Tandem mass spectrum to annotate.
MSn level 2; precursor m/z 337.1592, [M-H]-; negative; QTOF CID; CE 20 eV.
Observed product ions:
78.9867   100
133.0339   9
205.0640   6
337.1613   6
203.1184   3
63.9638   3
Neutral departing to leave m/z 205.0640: C10H12. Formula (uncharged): C17H26N2O3S. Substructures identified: sulfone; urea; benzene ring. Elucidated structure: C(C)(c1ccccc1)C(C)NC(=O)NCC1(S(C)(=O)=O)CCC1.
